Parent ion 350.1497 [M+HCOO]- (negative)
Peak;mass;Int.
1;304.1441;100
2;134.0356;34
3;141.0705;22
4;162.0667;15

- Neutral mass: 305.1528
- Which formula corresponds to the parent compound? C19H19N3O
- SMILES: O=C(Cc1ccc2ccccc2c1)Nc1cc(C2CCC2)[nH]n1
- Assigned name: CDK5 inhibitor 20-223
- Instrument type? Orbitrap ID-X
- Collision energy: merged NCE 15/20/60
